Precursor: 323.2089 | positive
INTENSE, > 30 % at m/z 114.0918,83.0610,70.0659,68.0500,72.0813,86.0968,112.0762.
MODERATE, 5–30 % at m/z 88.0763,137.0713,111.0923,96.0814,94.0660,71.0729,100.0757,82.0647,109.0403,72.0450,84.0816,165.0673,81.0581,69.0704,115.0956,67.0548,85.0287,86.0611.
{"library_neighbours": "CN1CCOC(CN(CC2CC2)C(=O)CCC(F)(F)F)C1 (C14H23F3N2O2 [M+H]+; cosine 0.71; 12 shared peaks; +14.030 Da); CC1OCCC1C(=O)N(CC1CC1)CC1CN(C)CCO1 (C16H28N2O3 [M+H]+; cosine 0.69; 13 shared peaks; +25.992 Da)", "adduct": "[M+H]+", "formula": "C16H26N4O3", "precursor_ion": "C16H27N4O3+", "smiles": "CN1CCOC(CNC(=O)CCc2nc(C3CCCC3)no2)C1", "name": "3-(3-cyclopentyl-1,2,4-oxadiazol-5-yl)-N-[(4-methylmorpholin-2-yl)methyl]propanamide", "instrument": "Bruker timsTOF Pro 2", "collision_energy": "60 eV", "ccs": "176.8"}
